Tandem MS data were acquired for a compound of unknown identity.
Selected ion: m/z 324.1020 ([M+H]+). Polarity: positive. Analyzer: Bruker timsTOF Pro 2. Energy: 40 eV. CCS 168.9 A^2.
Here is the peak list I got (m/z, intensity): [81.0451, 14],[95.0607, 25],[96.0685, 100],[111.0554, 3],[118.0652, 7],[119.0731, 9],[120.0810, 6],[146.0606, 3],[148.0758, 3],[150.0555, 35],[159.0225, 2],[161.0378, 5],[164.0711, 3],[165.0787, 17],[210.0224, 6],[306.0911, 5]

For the [M+H]+ case the neutral comes to 324.1020 - 1.0073 = 323.0947 Da.
Accurate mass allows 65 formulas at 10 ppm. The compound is C14H17N3O4S (+2.3 ppm, 8 rings plus double bonds).
Explained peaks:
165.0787 C9H11NO2+, loss of C5H7N2O2S
150.0555 C8H8NO2+, loss of C6H10N2O2S
119.0731 C8H9N+, loss of C6H9N2O4S
118.0652 C8H8N+, loss of C6H10N2O4S
96.0685 C5H8N2+, loss of C9H10NO4S
95.0607 C5H7N2+, loss of C9H11NO4S
81.0451 C4H5N2+, loss of C10H13NO4S
Fragments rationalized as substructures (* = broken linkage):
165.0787 *Nc1cc(C(=O)O)ccc1CC
150.0555 *Cc1ccc(C(=O)O)cc1N*
119.0731 *Nc1cc(*)ccc1CC
118.0652 *Nc1cc(*)ccc1CC
Verdict: 3-(1,2-dimethyl-1H-imidazole-5-sulfonamido)-4-ethylbenzoic acid, formula C14H17N3O4S, SMILES CCc1ccc(C(=O)O)cc1NS(=O)(=O)c1cnc(C)n1C.
